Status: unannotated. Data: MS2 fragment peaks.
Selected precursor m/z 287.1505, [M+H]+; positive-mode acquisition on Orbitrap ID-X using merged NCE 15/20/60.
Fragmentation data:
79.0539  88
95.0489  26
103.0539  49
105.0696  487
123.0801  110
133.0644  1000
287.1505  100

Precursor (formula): C15H19N4O2+
Product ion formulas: 133.0644 C9H9O+, 105.0696 C8H9+, 103.0539 C8H7+
m/z 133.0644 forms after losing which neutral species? C6H10N4O
Which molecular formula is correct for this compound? C15H18N4O2
Degree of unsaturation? 9
Inferred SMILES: Cc1ccc(C)c(C(=O)N2CC(n3cc(CO)nn3)C2)c1
